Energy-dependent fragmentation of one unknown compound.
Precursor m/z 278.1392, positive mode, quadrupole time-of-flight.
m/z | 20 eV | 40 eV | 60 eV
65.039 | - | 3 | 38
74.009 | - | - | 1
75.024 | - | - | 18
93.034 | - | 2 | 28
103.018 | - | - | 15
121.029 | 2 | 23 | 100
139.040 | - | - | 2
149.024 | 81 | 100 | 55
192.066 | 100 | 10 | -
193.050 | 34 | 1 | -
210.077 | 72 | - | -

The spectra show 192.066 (C10H10NO3+) as the strongest signal at low energy, with 121.029 (C7H5O2+) taking its place at high energy.
{"adduct": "[M+H]+", "fragments": "210.077 C10H12NO4+; 193.050 C10H9O4+; 192.066 C10H10NO3+; 149.024 C8H5O3+; 121.029 C7H5O2+; 103.018 C7H3O+; 93.034 C6H5O+; 75.024 C6H3+", "formula": "C15H19NO4", "smiles": "C1CCCC1OCCNC(=O)c1ccc(C(=O)O)cc1"}
